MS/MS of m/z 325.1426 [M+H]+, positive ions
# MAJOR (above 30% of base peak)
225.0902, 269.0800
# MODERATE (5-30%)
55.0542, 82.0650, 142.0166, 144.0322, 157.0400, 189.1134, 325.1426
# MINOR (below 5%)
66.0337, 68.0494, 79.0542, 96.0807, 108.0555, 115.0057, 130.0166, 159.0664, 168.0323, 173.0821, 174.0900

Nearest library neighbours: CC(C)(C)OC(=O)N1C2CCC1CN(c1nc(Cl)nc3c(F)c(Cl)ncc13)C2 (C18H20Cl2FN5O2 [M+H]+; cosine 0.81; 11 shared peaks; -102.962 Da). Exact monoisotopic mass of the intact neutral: 324.1353. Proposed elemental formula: C15H21ClN4O2. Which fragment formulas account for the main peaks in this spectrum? 269.0800 C11H14ClN4O2+, 225.0902 C10H14ClN4+, 189.1134 C10H13N4+. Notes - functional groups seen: carbamate; piperazine; pyrrolidine; pyrimidine; aryl chloride. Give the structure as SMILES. CC(C)(C)OC(=O)N1C2CCC1CN(c1ccnc(Cl)n1)C2. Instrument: Orbitrap ID-X, MSn scans merged into one pseudo-MS2. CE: merged NCE 20/30/40/60.
